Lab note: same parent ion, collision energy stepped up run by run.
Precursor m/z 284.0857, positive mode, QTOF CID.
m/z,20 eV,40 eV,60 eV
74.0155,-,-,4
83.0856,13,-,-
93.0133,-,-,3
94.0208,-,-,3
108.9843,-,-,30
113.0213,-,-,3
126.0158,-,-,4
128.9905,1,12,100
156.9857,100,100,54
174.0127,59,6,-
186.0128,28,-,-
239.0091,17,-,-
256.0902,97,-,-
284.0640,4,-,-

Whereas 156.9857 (C7H3ClFO+) is the most intense fragment under gentle conditions, 128.9905 (C6H3ClF+) prevails under harsh ones.
Precursor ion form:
[M+H-H2O]+
Assigned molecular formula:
C14H17ClFNO3
Structure, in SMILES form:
CCC(CC)(CNC(=O)c1cc(Cl)ccc1F)C(=O)O
